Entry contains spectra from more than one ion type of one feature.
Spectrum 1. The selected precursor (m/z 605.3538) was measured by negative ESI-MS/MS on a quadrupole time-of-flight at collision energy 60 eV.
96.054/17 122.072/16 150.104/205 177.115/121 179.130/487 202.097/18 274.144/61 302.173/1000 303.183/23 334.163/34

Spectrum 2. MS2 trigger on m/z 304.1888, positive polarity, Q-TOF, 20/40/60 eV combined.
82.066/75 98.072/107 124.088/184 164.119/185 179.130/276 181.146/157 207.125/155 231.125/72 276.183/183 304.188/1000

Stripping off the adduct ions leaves 303.1805 from 605.3538 as [2M-H]-; 303.1815 from 304.1888 as [M+H]+.
{"formula": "C14H21N7O", "fragments": "from the [M+H]+ precursor, 207.125 C10H15N4O+, 181.146 C9H17N4+, 179.130 C9H15N4+, 164.119 C9H14N3+, 124.088 C6H10N3+", "smiles": "O=C(c1cnnn1CC)N1CCC(c2n[nH]c(CC)n2)CC1", "name": "1-(1-ethyl-1H-1,2,3-triazole-5-carbonyl)-4-(5-ethyl-1H-1,2,4-triazol-3-yl)piperidine"}
